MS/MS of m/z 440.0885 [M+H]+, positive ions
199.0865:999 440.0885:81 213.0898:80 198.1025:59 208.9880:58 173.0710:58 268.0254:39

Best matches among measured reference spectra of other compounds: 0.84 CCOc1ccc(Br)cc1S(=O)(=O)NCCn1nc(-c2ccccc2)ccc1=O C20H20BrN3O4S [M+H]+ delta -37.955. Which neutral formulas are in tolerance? C19H16F3N3O4S (-0.3 ppm), C18H18ClF4NO5 (+0.6 ppm), C15H23FN3O5PS2 (+2.6 ppm), C15H20Cl2FN5O5 (-3.0 ppm); 148 CHNOPSFCl formulas within 5 ppm. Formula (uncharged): C19H16F3N3O4S. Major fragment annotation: 268.0254 C9H9F3NO3S+; 208.9880 C7H4F3O2S+; 199.0865 C12H11N2O+; 198.1025 C12H12N3+; 173.0710 C10H9N2O+. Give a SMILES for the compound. O=c1ccc(-c2ccccc2)nn1CCNS(=O)(=O)c1ccc(OC(F)(F)F)cc1. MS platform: Orbitrap ID-X. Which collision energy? 30% (normalized).
